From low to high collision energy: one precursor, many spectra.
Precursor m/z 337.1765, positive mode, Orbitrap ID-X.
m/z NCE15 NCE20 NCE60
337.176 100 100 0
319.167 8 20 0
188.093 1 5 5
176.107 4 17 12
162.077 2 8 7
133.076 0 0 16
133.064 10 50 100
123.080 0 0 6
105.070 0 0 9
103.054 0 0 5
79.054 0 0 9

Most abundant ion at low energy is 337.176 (C18H21N6O+); at high energy it is 133.064 (C9H9O+).
Question: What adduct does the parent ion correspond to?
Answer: [M+H]+
Question: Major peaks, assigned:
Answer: 319.167 C18H19N6+, 176.107 C11H14NO+, 133.076 C8H9N2+, 133.064 C9H9O+
Question: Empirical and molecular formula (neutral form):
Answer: C18H20N6O
Question: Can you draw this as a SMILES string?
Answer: CCc1ccc(C(=O)NCCNc2cc(-n3cccn3)ncn2)cc1
